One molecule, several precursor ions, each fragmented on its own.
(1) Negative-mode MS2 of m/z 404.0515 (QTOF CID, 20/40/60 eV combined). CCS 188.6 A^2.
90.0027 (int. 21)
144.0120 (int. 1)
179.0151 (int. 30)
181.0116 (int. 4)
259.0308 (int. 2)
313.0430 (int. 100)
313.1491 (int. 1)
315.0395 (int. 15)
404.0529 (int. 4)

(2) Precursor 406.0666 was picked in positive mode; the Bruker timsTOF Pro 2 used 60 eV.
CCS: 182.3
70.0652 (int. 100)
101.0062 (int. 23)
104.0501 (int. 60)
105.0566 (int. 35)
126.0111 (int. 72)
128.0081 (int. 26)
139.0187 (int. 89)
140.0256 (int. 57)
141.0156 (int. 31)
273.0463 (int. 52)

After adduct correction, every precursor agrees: 405.0588 from 404.0515 as [M-H]-; 405.0593 from 406.0666 as [M+H]+.
1. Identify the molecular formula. C15H20ClN3O4S2
2. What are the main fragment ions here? from the [M-H]- precursor, 313.0430 C13H14ClN2O3S-, 90.0027 C2H4NOS-
3. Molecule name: 3-[(carbamoylmethyl)sulfanyl]-N-[4-chloro-3-(pyrrolidine-1-sulfonyl)phenyl]propanamide
4. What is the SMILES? NC(=O)CSCCC(=O)Nc1ccc(Cl)c(S(=O)(=O)N2CCCC2)c1
